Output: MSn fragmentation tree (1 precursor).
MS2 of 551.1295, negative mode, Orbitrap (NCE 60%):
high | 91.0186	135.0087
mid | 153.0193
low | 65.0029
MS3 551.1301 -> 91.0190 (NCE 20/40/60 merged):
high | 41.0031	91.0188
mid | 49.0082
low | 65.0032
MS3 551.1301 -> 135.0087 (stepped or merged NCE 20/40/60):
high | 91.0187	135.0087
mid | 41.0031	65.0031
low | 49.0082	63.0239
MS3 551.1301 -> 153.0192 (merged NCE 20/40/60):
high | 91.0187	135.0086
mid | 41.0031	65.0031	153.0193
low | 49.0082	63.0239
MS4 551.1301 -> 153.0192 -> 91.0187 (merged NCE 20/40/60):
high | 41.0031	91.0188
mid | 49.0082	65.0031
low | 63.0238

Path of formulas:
C28H22ClF2N4O4- -(C22H19ClF2N4O3)-> C6H3O-
C28H22ClF2N4O4- -(C21H19ClF2N4O)-> C7H3O3-
Adduct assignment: [M-H]-
Give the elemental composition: C28H23ClF2N4O4
Is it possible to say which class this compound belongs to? Anilides
Molecular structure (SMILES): Cc1cnc(Cl)nc1-c1ccc(N(Cc2ccc(CNC(=O)C(F)F)cc2)C(=O)c2ccc(O)cc2O)cc1
